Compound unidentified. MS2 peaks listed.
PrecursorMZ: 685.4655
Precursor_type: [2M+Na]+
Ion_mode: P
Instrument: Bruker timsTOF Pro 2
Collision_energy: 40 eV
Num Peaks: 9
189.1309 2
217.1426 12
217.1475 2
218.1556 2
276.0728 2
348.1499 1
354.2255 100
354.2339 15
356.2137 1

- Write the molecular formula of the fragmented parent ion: C36H58N10NaO2+
- Candidate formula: C18H29N5O
- Annotated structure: CCN1CCN(C(=O)NCCC2=CCCC2)CC1c1nccn1C
